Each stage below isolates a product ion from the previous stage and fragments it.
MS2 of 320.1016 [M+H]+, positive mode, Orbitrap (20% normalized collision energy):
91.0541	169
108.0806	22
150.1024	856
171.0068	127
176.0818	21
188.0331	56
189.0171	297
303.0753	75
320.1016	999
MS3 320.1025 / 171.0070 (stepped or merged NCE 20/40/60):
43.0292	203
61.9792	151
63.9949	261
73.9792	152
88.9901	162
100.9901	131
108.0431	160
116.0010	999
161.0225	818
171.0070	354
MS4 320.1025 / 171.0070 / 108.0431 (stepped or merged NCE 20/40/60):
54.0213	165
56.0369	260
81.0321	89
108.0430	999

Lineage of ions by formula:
C13H15ClN7O+, minus C8H11N3 gives C5H4ClN4O+, minus CClO gives C4H4N4+
- Give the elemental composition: C13H14ClN7O
- What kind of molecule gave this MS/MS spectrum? Diazines / Pyrazines
- SMILES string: NC(=NCc1ccccc1)NC(=O)c1nc(Cl)c(N)nc1N
- Substance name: Benzamil
